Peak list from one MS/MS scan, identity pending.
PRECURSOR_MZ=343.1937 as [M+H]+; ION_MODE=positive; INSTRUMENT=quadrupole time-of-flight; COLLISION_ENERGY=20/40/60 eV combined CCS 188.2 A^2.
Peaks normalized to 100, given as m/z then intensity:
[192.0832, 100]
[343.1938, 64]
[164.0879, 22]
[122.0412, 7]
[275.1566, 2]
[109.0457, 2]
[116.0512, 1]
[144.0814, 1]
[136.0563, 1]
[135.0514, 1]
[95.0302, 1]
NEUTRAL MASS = 342.1856
PRECURSOR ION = C19H24FN4O+
FRAGMENTS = 192.0832 C11H11FNO+, 164.0879 C10H11FN+, 122.0412 C7H5FN+
FORMULA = C19H23FN4O
RDBE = 10
GROUPS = amide; aniline nitrogen; benzene ring; pyrrolidine; imidazole; aryl fluoride
SMILES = O=C(NC1CCCC1n1ccnc1)c1ccc(N2CCCC2)c(F)c1
